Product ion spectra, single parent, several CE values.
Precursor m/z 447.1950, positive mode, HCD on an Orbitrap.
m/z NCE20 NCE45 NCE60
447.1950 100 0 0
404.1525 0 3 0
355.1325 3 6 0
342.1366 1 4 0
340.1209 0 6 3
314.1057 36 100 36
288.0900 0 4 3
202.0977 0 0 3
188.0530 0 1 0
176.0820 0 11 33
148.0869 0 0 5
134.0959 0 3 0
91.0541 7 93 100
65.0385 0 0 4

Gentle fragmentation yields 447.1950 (C26H28ClN4O+) as the main ion, while stronger fragmentation makes 91.0541 (C7H7+) the main ion.
Question: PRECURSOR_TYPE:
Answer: [M+H]+
Question: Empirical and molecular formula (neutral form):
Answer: C26H27ClN4O
Question: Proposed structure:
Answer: Cc1nc(N2CCN(Cc3ccccc3)CC2)nc2c1C(=O)CC(c1ccc(Cl)cc1)C2
